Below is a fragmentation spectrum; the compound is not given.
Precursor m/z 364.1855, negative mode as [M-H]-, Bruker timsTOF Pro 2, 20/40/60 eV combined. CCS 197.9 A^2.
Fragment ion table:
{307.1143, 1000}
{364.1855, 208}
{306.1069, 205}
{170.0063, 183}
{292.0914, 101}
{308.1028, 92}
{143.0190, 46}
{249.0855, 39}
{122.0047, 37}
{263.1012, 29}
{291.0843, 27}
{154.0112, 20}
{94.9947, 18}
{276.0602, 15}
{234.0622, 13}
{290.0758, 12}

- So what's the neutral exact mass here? 365.1915
- Ion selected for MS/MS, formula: C19H24F2N3O2-
- List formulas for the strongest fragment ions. 307.1143 C15H15F2N3O2-; 306.1069 C15H14F2N3O2-; 292.0914 C14H12F2N3O2-; 170.0063 C7H2F2NO2-; 143.0190 C6H3F2NO-
- Assignment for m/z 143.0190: C6H3F2NO-
- For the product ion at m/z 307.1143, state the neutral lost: C4H9
- Formula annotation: C19H25F2N3O2
- Total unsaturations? 8
- Which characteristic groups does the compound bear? amide, benzene ring, pyrazole, aryl fluoride
- Structure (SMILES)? Cn1cc(C(=O)Nc2cc(F)c(OC(C)(C)C)c(F)c2)c(C(C)(C)C)n1
